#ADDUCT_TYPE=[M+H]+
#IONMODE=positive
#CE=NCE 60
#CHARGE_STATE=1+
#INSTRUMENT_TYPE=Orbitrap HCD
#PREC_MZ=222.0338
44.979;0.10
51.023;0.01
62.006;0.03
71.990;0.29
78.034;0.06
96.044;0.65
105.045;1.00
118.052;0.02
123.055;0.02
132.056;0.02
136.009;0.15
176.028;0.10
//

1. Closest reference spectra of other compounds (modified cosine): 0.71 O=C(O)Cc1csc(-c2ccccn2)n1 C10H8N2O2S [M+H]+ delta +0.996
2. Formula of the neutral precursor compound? C9H7N3O2S
3. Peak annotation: 176.028 C8H6N3S+; 78.034 C5H4N+
4. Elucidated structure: O=C(O)c1csc(Nc2ccccn2)n1
